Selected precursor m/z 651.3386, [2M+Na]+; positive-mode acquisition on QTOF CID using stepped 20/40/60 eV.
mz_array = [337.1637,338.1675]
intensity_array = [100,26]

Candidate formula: C17H22N4O2. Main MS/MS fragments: 337.1637 C17H22N4NaO2+.
